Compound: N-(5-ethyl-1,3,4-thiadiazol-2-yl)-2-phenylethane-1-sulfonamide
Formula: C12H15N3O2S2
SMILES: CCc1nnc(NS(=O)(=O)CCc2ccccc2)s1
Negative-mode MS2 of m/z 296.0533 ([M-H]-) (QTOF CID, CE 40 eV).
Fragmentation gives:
Big peaks (over 30%) | 209.040,128.029,104.977,103.970
Mid-size peaks (5 to 30%) | 72.987
Small peaks (up to 5%) | 127.021
CCS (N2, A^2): 169.7
